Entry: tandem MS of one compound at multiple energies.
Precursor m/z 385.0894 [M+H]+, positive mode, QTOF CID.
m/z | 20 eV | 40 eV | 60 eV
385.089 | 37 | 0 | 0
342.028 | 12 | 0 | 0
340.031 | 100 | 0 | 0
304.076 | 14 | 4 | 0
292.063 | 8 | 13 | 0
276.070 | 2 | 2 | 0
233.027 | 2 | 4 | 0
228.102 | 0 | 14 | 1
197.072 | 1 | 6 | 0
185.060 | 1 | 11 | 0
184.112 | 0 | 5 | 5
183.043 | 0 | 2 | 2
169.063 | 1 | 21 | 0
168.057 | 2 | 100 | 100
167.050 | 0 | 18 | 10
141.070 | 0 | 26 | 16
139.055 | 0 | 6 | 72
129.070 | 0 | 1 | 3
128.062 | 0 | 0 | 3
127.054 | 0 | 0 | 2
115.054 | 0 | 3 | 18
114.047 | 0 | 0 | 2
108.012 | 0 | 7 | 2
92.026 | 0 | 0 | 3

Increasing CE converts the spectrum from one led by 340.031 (C14H14NO5S2+) to one led by 168.057 (C12H8O+).
{"formula": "C16H20N2O5S2", "smiles": "CN(C)S(=O)(=O)c1ccc(Oc2ccc(S(=O)(=O)N(C)C)cc2)cc1"}
